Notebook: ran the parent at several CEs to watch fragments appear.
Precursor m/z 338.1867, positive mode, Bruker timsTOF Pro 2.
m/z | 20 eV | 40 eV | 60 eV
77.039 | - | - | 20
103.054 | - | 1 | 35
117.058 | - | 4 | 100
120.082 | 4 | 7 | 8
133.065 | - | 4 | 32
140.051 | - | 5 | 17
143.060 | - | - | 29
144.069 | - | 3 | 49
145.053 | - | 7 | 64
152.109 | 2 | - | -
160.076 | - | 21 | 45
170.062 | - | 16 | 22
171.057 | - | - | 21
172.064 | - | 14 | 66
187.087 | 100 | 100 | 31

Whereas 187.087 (C11H11N2O+) is the most intense fragment under gentle conditions, 117.058 (C8H7N+) prevails under harsh ones.
{"adduct": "[M+H]+", "fragments": "187.087 C11H11N2O+, 172.064 C10H8N2O+, 171.057 C10H7N2O+, 170.062 C11H8NO+, 144.069 C9H8N2+, 143.060 C9H7N2+, 140.051 C10H6N+, 133.065 C9H9O+", "formula": "C20H23N3O2", "smiles": "COc1ccc(-c2n[nH]cc2CNCC(OC)c2ccccc2)cc1"}
